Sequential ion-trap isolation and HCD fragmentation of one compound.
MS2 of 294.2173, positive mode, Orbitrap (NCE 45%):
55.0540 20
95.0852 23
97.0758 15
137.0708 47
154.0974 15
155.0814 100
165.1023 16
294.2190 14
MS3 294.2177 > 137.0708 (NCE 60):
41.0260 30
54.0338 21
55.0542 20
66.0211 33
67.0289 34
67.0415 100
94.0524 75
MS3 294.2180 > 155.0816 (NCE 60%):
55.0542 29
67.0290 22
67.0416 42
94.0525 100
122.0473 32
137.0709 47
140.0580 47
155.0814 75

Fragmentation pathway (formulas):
C16H28N3O2+ -(C9H19NO)-> C7H9N2O+
Q: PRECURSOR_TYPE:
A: [M+H]+
Q: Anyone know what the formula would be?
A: C16H27N3O2
Q: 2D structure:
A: c1c(C(C)C)nn(CC)c1C(=O)NC1CCOC(C)(C)C1
